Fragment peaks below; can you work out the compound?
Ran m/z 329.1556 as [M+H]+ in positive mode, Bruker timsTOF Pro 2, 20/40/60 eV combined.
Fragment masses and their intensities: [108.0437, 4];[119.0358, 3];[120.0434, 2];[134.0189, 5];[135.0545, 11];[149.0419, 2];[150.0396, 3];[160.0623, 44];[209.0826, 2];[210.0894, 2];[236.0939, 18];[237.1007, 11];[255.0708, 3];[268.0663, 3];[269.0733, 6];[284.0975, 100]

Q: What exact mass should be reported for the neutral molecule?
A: 328.1470
Q: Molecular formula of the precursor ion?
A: C16H21N6S+
Q: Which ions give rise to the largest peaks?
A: 284.0975 C14H14N5S+; 236.0939 C13H10N5+; 160.0623 C7H6N5+
Q: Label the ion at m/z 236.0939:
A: C13H10N5+
Q: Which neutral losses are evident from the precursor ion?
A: C2H7N (dimethylamine or ethylamine) to 284.0975
Q: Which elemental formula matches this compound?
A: C16H20N6S
Q: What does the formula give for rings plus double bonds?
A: 10
Q: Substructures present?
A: tertiary amine; aniline nitrogen; thioether; benzene ring; imidazole; pyrimidine
Q: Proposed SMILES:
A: c1nc2ncnc(NCC(c3ccc(SC)cc3)N(C)C)c2[nH]1
